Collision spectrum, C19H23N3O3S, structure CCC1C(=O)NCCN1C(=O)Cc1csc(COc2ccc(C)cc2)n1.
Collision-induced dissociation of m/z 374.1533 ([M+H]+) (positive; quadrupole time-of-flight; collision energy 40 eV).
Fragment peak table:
101.108 0.339; 111.014 0.613; 112.022 0.559; 113.030 0.293; 127.088 0.847; 129.103 0.331; 138.002 0.527; 139.010 1.000; 182.052 0.496; 218.064 0.420; 222.106 0.270; 267.103 0.834
